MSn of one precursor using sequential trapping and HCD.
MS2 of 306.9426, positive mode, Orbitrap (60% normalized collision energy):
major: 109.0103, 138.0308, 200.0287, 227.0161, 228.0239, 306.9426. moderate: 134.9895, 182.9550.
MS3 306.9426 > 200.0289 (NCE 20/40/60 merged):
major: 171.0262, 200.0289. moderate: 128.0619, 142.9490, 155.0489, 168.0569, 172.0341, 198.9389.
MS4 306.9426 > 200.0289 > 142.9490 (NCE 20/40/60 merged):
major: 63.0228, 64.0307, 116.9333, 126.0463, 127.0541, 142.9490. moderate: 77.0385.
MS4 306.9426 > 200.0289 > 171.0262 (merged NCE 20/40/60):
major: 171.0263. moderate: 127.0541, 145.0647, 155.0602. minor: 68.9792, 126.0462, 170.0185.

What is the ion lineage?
C13H8BrO2S+ -(CBrO)-> C12H8OS+ -(CHO)-> C11H7S+
{"adduct": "[M+H]+", "formula": "C13H7BrO2S", "class": "Benzopyrans / 1-benzopyrans", "smiles": "O=c1cc(-c2cccs2)oc2ccc(Br)cc12", "name": "6-bromo-2-(thiophen-2-yl)-4H-chromen-4-one"}
